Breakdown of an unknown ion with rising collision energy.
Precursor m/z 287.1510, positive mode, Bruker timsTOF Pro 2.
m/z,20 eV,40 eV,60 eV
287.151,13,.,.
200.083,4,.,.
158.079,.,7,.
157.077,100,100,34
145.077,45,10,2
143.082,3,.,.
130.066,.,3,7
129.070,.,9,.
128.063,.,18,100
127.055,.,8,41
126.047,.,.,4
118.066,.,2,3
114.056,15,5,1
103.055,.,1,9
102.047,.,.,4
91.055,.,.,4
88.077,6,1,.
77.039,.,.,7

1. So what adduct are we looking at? [M+H]+
2. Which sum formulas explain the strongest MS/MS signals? 157.077 C10H9N2+; 145.077 C9H9N2+; 114.056 C5H8NO2+
3. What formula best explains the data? C15H18N4O2
4. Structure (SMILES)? c1cc(-c2ccn[nH]2)ccc1CNC(=O)N1CCOCC1
